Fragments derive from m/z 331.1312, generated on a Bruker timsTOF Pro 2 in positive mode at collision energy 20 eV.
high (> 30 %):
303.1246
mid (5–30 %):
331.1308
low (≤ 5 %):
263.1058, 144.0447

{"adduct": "[M+H]+", "candidate_formulas": "C18H14N6O (+3.1 ppm), C22H18O3 (-5.1 ppm), C15H18N6OS (-7.1 ppm); 61 CHNOPSFCl formulas within 10 ppm", "formula": "C18H14N6O", "rdbe": "15", "smiles": "n1(-c2cccc(NC(=O)c3cccc(-n4ccnn4)c3)c2)ccnc1"}
